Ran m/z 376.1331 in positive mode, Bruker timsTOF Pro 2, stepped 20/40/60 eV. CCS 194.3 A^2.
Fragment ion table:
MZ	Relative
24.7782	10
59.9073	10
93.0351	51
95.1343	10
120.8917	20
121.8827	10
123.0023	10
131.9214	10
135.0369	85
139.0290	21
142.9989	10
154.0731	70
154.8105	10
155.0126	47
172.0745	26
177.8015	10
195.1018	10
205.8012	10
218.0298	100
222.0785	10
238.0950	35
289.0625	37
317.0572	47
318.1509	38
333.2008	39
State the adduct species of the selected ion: [M+H]+
What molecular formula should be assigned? C18H21N3O4S
Which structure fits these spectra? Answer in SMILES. CC(C)NC(=O)CN(C)C(=O)CN1c2cccc3cccc(c23)S1(=O)=O
